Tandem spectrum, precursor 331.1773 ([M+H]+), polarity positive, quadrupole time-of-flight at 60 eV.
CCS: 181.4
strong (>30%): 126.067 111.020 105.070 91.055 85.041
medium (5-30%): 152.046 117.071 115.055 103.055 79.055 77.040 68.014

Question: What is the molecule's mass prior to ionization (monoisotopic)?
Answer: 330.1692
Question: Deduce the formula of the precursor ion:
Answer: C17H23N4O3+
Question: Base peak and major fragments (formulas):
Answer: 126.067 C5H8N3O+; 91.055 C7H7+; 79.055 C6H7+
Question: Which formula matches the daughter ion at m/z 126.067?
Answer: C5H8N3O+
Question: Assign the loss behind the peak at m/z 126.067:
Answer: C12H15NO2
Question: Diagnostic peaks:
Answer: 91.055 = benzyl/tropylium, 77.040 = phenyl
Question: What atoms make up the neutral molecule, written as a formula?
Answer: C17H22N4O3
Question: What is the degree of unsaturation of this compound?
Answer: 9
Question: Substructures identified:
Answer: alcohol, methoxy, urea, benzene ring, pyrimidine
Question: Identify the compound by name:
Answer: 1-(3-hydroxy-2,2-dimethyl-1-phenylpropyl)-3-(6-methoxypyrimidin-4-yl)urea
Question: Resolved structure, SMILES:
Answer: COc1cc(NC(=O)NC(c2ccccc2)C(C)(C)CO)ncn1
